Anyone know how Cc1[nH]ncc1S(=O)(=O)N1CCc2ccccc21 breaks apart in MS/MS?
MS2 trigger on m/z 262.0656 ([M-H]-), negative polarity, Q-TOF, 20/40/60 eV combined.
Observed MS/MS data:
strong (>30%): 143.9999 [C4H4N2O2S-] 262.0658 [C12H12N3O2S-] 80.0389 [C4H4N2-]
medium (5-30%): 96.0334
Collision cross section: 155.0
